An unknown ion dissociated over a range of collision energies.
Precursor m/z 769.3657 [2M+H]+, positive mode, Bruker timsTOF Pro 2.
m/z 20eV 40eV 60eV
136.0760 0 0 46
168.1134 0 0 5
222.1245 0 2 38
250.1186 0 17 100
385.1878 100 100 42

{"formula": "C20H24N4O4", "smiles": "c1nn(CC2CCCO2)cc1NC(=O)C1CC(=O)N(c2ccc(OC)cc2)C1"}
